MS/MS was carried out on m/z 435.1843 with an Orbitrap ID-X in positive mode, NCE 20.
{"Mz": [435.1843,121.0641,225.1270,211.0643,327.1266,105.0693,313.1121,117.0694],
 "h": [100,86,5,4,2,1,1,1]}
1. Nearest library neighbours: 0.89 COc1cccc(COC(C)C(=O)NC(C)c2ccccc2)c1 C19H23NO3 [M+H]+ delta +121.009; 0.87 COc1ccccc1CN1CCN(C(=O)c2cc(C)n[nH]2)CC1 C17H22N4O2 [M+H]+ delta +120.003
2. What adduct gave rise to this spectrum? [M+H]+
3. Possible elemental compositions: C24H26N4O2S (-1.4 ppm), C18H31ClN4O4S (+3.6 ppm), C17H32F2O8S (-3.6 ppm), C16H24F6N4O3 (+4.1 ppm); 94 CHNOPSFCl formulas within 5 ppm
4. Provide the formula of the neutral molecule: C24H26N4O2S
5. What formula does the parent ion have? C24H27N4O2S+
6. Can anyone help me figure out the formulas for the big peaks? 211.0643 C8H11N4OS+; 121.0641 C8H9O+
7. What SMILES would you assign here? CCn1nc(C)c2nc(SCc3cccc(OC)c3)n(CCc3ccccc3)c(=O)c21
